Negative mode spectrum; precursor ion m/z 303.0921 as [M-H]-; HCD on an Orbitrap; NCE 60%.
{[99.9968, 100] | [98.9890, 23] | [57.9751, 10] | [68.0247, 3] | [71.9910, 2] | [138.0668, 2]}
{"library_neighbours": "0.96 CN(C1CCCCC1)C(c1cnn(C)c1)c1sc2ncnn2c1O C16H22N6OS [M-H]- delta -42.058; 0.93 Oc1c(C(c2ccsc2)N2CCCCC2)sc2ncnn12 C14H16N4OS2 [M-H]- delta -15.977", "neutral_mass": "304.0994", "candidate_formulas": "C14H16N4O2S (-0.1 ppm), C15H22Cl2O2 (-1.0 ppm), C13H18ClFN2O3 (+1.2 ppm), C8H22Cl2N6S (-3.3 ppm); 26 CHNOPSFCl formulas within 5 ppm", "formula": "C14H16N4O2S", "smiles": "Cc1ccc(C(c2sc3ncnn3c2O)N2CCCC2)o1"}
